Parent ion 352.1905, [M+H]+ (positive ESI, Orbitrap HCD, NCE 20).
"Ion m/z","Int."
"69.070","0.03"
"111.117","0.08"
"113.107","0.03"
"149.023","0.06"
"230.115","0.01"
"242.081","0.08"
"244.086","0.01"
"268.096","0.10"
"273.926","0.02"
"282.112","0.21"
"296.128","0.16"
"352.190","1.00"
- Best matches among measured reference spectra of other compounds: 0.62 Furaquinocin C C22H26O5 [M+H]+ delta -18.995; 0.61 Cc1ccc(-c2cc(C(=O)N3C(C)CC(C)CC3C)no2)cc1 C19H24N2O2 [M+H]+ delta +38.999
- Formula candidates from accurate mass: C20H27F2NS (0.0 ppm), C22H25NO3 (-0.6 ppm), C10H25F4N7S (+1.1 ppm), C15H25N7OS (-2.6 ppm), C17H28F3NOS (-3.3 ppm); 19 CHNOPSFCl formulas within 5 ppm
- Which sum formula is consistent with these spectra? C22H25NO3
- Class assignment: Tetralins
- Substance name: Tamibarotene
- Structure, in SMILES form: CC1(C)CCC(C)(C)c2cc(NC(=O)c3ccc(C(=O)O)cc3)ccc21
